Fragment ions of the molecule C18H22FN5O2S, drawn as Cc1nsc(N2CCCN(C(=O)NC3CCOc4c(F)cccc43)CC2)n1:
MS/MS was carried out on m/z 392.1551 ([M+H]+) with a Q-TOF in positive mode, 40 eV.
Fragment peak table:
Masse 103.055, Int. 18; Masse 123.061, Int. 34; Masse 131.050, Int. 3; Masse 142.045, Int. 4; Masse 151.056, Int. 100; Masse 156.060, Int. 9; Masse 197.050, Int. 16; Masse 199.102, Int. 26; Masse 225.081, Int. 43; Masse 242.108, Int. 5
CCS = 183.4
